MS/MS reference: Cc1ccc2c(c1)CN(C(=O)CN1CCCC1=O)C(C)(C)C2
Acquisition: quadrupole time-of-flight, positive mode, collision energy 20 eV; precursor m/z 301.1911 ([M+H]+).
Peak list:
n mass int Annotation
1 98.0601 0.231 C5H8NO+
2 126.0553 0.364 C6H8NO2+
3 159.1174 1.000 C12H15+
4 176.1438 0.262 C12H18N+
5 301.1908 0.109 C18H25N2O2+
CCS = 173.0
